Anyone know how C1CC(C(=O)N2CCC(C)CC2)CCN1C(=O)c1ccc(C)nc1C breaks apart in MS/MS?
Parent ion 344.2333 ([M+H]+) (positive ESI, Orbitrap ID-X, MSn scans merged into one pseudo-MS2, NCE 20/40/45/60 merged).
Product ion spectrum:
mz,intensity
42.0339,3
51.0229,27
53.0386,7
66.0463,4
67.0177,19
70.0650,3
77.0385,27
79.0542,53
80.0494,3
91.0416,4
93.0572,7
95.0491,56
100.1119,24
105.0447,7
106.0650,100
108.0807,10
124.0756,60
134.0598,85
136.0755,35
344.2330,83
